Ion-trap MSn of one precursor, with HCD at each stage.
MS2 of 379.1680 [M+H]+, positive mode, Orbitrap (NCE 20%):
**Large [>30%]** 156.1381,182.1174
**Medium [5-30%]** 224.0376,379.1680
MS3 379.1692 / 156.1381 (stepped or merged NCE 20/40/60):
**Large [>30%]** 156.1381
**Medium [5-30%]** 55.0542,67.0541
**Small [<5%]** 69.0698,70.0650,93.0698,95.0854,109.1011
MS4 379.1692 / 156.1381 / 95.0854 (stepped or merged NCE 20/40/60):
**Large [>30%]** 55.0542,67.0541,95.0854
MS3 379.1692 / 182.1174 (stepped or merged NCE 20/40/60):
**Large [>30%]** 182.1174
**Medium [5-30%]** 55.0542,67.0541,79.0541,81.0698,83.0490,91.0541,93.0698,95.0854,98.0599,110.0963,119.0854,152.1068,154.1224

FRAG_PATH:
C19H27N2O4S+, minus C10H9NO3S gives C9H18NO+, minus C2H7NO gives C7H11+
C19H27N2O4S+, minus C9H11NO2S gives C10H16NO2+
Formula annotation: C19H26N2O4S
Best-matching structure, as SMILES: CSc1cc2c(cc1NC(=O)N1CCC(C3CCOCC3)C1)OCCO2
